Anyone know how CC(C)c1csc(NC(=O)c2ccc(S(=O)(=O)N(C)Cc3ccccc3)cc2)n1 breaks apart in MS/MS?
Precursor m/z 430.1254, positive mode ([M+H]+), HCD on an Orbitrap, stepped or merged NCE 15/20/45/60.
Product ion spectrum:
strong (>30%): 91.0540 [C7H7+] 105.0333 [C7H5O+] 224.1071 430.1252 [C21H24N3O3S2+]
medium (5-30%): 95.0489 288.0691 [C15H14NO3S+]
weak (<5%): 77.0384 [C6H5+] 132.0442 228.0718 229.0798 [C13H13N2S+] 412.1144 [C21H22N3O2S2+]
